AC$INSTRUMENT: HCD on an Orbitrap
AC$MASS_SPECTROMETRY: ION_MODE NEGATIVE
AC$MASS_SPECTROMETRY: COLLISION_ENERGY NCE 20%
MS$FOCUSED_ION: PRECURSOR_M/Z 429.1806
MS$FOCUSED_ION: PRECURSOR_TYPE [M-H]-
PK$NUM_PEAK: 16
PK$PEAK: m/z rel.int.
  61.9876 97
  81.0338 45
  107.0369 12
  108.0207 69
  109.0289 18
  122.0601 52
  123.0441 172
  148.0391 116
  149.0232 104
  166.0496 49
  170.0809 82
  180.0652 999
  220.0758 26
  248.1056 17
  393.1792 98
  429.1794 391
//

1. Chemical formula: C26H26N2O4
2. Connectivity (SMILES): COc1ccc(C(CNC(=O)COc2ccccc2OC)c2c[nH]c3ccccc23)cc1
